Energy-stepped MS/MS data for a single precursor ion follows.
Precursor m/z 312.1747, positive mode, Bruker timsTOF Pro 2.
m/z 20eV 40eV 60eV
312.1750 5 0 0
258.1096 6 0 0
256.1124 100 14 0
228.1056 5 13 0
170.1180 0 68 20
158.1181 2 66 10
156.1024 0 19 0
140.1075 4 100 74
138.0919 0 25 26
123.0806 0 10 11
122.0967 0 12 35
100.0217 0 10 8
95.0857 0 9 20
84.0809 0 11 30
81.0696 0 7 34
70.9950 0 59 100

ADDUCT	[M+H]+
FRAGMENTS	256.1124 C11H18N3O2S+, 170.1180 C9H16NO2+, 158.1181 C8H16NO2+, 156.1024 C8H14NO2+, 140.1075 C8H14NO+, 138.0919 C8H12NO+, 123.0806 C8H11O+, 122.0967 C8H12N+
FORMULA	C15H25N3O2S
NAME	tert-butyl 3-{1-[(1,2,3-thiadiazol-4-yl)methyl]piperidin-2-yl}propanoate
SMILES	CC(C)(C)OC(=O)CCC1CCCCN1Cc1csnn1
